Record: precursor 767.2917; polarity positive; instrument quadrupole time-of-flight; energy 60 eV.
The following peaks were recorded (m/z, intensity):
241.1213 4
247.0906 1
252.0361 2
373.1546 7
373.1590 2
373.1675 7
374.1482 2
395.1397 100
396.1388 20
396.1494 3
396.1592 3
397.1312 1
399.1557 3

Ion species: [2M+Na]+
Identify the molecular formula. C20H24N2O3S
Write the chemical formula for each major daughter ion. 395.1397 C20H24N2NaO3S+
